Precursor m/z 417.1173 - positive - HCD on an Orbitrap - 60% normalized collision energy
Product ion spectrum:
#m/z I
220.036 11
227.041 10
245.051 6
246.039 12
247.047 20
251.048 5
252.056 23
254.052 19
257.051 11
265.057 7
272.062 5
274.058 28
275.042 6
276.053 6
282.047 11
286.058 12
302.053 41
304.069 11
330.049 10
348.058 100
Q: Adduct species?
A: [M+H]+
Q: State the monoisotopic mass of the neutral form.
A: 416.1096
Q: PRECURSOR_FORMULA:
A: C20H16F3N4O3+
Q: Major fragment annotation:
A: 348.058 C16H9F3N3O3+, 304.069 C15H9F3N3O+, 302.053 C15H7F3N3O+, 286.058 C15H7F3N3+, 282.047 C15H6F2N3O+, 274.058 C14H7F3N3+, 252.056 C14H7FN3O+, 247.047 C13H6F3N2+
Q: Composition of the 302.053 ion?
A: C15H7F3N3O+
Q: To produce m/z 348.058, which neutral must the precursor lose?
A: C4H7N
Q: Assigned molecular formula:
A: C20H15F3N4O3
Q: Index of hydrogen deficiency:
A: 14
Q: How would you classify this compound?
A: Diazanaphthalenes / Naphthyridines
Q: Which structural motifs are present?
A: carboxylic acid, primary amine, aniline nitrogen, benzene ring, pyridine, piperidine, pyrrolidine
Q: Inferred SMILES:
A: n1(-c2ccc(F)cc2F)cc(C(=O)O)c(=O)c2cc(F)c(N3CC4C(N)C4C3)nc21
Q: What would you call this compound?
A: Trovafloxacin
